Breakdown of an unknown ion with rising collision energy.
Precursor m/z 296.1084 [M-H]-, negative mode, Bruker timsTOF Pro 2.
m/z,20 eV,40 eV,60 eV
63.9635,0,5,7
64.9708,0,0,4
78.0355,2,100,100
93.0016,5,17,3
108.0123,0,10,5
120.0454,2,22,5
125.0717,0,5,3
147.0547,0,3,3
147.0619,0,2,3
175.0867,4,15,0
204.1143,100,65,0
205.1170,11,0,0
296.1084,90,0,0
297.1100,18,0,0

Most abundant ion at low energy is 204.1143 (C11H14N3O-); at high energy it is 78.0355 (C5H4N-).
Which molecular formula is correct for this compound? C13H19N3O3S. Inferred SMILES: c1cc(C(=O)NC2CCN(S(=O)(=O)CC)CC2)ccn1.
